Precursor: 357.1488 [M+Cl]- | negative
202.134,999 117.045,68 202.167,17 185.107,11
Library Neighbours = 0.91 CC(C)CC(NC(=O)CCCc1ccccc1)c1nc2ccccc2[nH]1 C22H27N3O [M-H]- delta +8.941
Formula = C19H22N4O
Smiles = CCC(C)C(NC(=O)Nc1ccccc1)c1nc2ccccc2[nH]1
Instrument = Orbitrap ID-X
Collision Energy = NCE 60%
